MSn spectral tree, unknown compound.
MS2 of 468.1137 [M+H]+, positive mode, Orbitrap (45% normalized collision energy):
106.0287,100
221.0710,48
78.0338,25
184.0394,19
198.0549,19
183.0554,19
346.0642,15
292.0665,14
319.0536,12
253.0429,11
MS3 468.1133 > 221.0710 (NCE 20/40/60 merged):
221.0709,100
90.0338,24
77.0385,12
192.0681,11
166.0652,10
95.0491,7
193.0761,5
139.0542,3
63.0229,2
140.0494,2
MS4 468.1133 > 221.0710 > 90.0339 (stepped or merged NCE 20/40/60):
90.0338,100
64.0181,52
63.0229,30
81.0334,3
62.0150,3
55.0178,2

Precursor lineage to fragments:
C25H18N5O3S+ -(C11H9N3O2S)-> C14H9N2O+ -(C8H5NO)-> C6H4N+
Formula	C25H17N5O3S
Smiles	O=C(NN=Cc1ccc(Sc2nc3ccccc3c(=O)n2-c2ccccc2)o1)c1ccncc1
Name	N'-({5-[(4-oxo-3-phenyl-3,4-dihydro-2-quinazolinyl)sulfanyl]-2-furyl}methylene)isonicotinohydrazide
